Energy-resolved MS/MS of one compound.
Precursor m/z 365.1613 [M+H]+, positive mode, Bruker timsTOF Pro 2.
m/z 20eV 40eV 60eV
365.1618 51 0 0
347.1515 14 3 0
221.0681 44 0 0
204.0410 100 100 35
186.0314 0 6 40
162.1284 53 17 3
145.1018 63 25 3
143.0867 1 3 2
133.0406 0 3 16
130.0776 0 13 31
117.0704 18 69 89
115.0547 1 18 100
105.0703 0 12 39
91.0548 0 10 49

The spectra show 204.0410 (C9H6N3O3+) as the strongest signal at low energy, with 115.0547 (C9H7+) taking its place at high energy.
FORMULA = C20H20N4O3
SMILES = Oc1nc2nc(C(=O)NCC3(c4ccccc4C)CC3)cc(C)c2c(=O)[nH]1
